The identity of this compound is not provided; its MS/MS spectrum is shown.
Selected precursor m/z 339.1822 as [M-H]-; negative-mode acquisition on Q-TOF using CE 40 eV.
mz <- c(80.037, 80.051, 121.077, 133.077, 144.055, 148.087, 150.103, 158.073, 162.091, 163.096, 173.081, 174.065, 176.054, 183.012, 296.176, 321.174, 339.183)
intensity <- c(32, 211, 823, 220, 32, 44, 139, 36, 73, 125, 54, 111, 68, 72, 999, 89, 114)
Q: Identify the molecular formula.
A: C19H24N4O2
Q: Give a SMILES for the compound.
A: CCCc1ccc(C(=O)N2CCCC(c3cc(C(N)=O)[nH]n3)C2)cc1
